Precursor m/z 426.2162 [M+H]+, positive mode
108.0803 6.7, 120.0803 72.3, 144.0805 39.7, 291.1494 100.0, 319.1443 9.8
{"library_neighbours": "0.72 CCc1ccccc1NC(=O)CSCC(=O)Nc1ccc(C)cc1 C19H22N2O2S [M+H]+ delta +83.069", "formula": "C27H27N3O2", "fragments": "319.1443 C20H19N2O2+; 291.1494 C19H19N2O+; 144.0805 C10H10N+; 120.0803 C8H10N+; 108.0803 C7H10N+", "diagnostic_ions": "120.0803 = phenylalanine immonium", "groups": "amide, benzene ring, indole", "smiles": "Cc1[nH]c2ccccc2c1CC(=O)NC(Cc1ccccc1)C(=O)N(C)c1ccccc1", "name": "pf74", "instrument": "Orbitrap ID-X", "collision_energy": "20% (normalized)"}
